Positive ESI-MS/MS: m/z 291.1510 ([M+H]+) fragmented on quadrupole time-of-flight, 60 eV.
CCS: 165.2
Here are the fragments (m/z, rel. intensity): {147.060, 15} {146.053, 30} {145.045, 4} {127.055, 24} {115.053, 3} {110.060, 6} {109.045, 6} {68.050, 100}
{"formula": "C16H19FN2O2", "groups": "alcohol; tertiary amine; benzene ring; pyrrolidine; aryl fluoride", "smiles": "Cc1noc(C)c1CN1CC(O)CC1c1ccc(F)cc1"}
